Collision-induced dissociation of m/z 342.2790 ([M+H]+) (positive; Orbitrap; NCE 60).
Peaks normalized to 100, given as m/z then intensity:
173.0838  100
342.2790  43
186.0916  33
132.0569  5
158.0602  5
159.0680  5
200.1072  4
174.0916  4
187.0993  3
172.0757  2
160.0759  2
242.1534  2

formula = C23H35NO
class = Quinolones and derivatives
smiles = CCCCCCCCCCCCCc1cc(=O)c2ccccc2n1C
name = Dihydroevocarpine
